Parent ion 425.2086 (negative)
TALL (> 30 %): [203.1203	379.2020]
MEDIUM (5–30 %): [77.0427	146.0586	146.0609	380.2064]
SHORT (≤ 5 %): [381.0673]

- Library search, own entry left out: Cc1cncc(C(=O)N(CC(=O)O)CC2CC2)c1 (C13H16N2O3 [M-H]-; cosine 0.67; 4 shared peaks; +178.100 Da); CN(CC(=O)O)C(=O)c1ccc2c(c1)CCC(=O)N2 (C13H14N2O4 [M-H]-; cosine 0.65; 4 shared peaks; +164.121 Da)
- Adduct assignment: [M+HCOO]-
- Which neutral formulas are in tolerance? C10H27F3N8O4 (-0.9 ppm), C23H28N2O3 (+1.1 ppm), C13H26F6N6 (-5.0 ppm), C14H33N6O2PS (-5.1 ppm), C23H31ClF2 (+5.7 ppm); 53 CHNOPSFCl formulas within 10 ppm
- Elemental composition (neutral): C23H28N2O3
- What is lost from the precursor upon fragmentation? CH2O2 (formic acid from the adduct) to 379.2020
- From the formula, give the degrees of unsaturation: 11
- Putative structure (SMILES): CCOc1ccccc1CCC(=O)N1CCC(NC(=O)c2ccccc2)CC1
- MS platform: Bruker timsTOF Pro 2
- CE: stepped 20/40/60 eV
- Collision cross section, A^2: 202.9
